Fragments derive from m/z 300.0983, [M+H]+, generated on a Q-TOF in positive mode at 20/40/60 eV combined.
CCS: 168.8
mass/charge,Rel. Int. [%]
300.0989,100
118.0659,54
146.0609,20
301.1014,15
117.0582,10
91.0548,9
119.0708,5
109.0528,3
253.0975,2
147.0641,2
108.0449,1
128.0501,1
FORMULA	C15H13N3O4
FRAGMENTS	146.0609 C9H8NO+, 118.0659 C8H8N+, 117.0582 C8H7N+, 109.0528 C6H7NO+, 91.0548 C7H7+
SMILES	O=C(Nc1ccc(O)c([N+](=O)[O-])c1)C1CC1c1cccnc1
